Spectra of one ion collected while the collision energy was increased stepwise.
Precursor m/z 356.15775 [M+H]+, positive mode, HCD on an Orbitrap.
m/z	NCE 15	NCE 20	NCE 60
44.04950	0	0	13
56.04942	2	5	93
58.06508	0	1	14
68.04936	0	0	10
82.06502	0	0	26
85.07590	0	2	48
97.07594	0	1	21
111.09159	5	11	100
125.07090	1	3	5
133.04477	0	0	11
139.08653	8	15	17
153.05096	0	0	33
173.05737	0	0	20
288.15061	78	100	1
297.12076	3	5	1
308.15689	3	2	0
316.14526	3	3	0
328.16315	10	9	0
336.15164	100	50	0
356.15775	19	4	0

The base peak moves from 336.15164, C17H20F2N3O2+, at the lowest energy to 111.09159, C6H11N2+, at the highest.
{"formula": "C17H20F3N3O2", "smiles": "O=C1CN(C2CN(C(=O)CCc3ccc(C(F)(F)F)cc3)C2)CCN1"}
